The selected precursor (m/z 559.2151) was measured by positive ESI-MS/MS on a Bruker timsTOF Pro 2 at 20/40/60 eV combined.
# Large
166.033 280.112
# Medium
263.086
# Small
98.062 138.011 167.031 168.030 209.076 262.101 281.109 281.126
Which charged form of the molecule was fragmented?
[2M+H]+
Give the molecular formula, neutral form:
C13H17N3O2S
Structure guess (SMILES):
CCSc1ccc(C(=O)NC2CCC(=O)NC2)cn1
